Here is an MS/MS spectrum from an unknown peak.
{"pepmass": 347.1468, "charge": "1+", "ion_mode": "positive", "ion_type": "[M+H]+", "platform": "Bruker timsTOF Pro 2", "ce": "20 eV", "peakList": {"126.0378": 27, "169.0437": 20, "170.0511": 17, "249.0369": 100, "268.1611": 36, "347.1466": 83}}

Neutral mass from [M+H]+: 347.1468 - 1.0073 = 346.1395 Da.
formula_candidates=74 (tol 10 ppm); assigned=C15H26N2O3S2; error=+3.0 ppm; rdbe=4
Subformula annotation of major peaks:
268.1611 C14H24N2OS+, loss of CH3O2S
249.0369 C8H13N2O3S2+, loss of C7H14
170.0511 C7H10N2OS+, loss of C8H17O2S
169.0437 C7H9N2OS+, loss of C8H18O2S
126.0378 C6H8NS+, loss of C9H19NO3S
Matched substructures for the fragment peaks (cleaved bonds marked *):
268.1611 *Cc1nc(C)c(CC(=O)NC(CC)(CC)CC)s1
249.0369 *NC(=O)Cc1sc(CS(C)(=O)=O)nc1C
170.0511 *Cc1nc(C)c(CC(=O)N*)s1
169.0437 *Cc1nc(C)c(CC(=O)N*)s1
Correct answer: CCC(CC)(CC)NC(=O)Cc1sc(CS(C)(=O)=O)nc1C with formula C15H26N2O3S2
